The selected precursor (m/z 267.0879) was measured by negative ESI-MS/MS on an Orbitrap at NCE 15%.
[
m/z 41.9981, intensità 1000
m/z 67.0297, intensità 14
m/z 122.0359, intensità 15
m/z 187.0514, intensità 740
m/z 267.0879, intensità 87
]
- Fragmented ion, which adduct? [M-H]-
- Molecular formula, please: C14H12N4O2
- Canonical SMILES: O=C(NCc1cnc[nH]1)c1cc(-c2ccccc2)no1
